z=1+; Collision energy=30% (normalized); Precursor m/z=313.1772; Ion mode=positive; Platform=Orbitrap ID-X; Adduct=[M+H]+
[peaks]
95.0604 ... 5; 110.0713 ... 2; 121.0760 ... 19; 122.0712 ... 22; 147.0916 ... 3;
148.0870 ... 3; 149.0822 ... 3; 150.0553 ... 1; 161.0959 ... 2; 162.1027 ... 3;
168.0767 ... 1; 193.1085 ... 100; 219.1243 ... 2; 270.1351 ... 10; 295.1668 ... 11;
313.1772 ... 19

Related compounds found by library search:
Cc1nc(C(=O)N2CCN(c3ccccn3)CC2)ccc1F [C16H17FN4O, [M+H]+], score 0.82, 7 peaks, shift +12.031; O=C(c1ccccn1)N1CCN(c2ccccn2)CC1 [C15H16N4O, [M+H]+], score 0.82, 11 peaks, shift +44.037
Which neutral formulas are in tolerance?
C16H20N6O (+0.2 ppm), C16H28N2S2 (+1.7 ppm), C15H24N2O5 (+4.5 ppm); 15 CHNOPSFCl formulas within 5 ppm
Deduce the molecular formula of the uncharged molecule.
C16H20N6O
Fragmentation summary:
295.1668 C16H19N6+, 270.1351 C14H16N5O+, 193.1085 C9H13N4O+, 122.0712 C6H8N3+, 121.0760 C7H9N2+
SMILES:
CNc1nc(C)cc(C(=O)N2CCN(c3ccccn3)CC2)n1
